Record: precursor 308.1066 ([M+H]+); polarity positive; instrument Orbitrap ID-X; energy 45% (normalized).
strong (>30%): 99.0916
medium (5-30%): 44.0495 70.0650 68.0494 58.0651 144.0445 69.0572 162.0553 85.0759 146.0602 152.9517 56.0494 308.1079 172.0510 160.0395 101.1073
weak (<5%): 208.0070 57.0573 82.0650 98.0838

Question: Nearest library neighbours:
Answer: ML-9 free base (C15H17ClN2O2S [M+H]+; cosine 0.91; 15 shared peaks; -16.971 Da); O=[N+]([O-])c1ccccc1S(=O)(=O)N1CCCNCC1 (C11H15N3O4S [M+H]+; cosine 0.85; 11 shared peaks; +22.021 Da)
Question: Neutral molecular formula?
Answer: C14H17N3O3S
Question: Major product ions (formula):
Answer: 99.0916 C5H11N2+, 70.0650 C4H8N+, 68.0494 C4H6N+, 58.0651 C3H8N+, 44.0495 C2H6N+
Question: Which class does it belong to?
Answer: Isoquinolines and derivatives / Isoquinolones and derivatives
Question: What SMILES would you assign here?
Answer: C1CNCCCN1S(=O)(=O)c1cccc2c(=O)[nH]ccc12
Question: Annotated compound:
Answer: Hydroxyfasudil
